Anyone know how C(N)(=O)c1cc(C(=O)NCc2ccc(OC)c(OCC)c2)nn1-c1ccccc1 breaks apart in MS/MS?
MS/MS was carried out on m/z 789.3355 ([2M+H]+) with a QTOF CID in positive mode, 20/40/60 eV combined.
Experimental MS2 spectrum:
Masse 137.0601, Int. 3
Masse 165.0910, Int. 100
Masse 214.0621, Int. 9
Masse 243.0870, Int. 11
Collision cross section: 275.6
